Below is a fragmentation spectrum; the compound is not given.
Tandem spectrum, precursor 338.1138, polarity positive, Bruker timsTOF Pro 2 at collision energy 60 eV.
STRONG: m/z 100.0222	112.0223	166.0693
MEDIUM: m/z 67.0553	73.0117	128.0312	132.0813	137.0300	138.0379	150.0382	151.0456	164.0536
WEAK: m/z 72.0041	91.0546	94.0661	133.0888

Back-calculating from [M+H]+, 338.1138 - 1.0073 yields a neutral mass of 337.1065 Da.
Accurate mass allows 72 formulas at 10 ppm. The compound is C16H17F2N3OS (+1.4 ppm, 9 rings plus double bonds).
Reading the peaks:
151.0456 C8H9NS+, loss of C8H9F2N2O
128.0312 C6H4F2N+, loss of C10H14N2OS
67.0553 C5H7+, loss of C11H11F2N3OS
The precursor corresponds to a C16H17F2N3OS species with structure Cc1csc(C2(NC(=O)c3ccc(C(F)F)nc3)CCCC2)n1.
